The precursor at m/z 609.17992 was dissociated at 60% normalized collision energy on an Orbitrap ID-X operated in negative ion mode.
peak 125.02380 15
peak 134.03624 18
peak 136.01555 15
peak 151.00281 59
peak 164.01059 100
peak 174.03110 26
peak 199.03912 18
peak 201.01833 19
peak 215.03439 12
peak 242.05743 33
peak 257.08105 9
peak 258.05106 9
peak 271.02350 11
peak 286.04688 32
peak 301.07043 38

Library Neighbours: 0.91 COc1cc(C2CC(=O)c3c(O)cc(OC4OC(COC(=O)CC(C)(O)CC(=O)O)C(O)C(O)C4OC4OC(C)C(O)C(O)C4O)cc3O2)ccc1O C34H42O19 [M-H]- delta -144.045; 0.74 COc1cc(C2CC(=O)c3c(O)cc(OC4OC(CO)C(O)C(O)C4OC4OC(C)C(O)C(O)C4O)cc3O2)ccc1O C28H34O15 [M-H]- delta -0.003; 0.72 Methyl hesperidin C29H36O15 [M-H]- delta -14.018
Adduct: [M-H]-
Neutral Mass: 610.1898
Formula: C28H34O15
Precursor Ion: C28H33O15-
Fragments: 301.07043 C16H13O6-; 164.01059 C8H4O4-; 151.00281 C7H3O4-
Class: Flavonoids / Flavonoid glycosides
Np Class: Shikimates and Phenylpropanoids > Flavonoids
Smiles: COc1ccc(C2CC(=O)c3c(O)cc(OC4OC(COC5OC(C)C(O)C(O)C5O)C(O)C(O)C4O)cc3O2)cc1O
Name: hesperidin
Main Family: Rutaceae
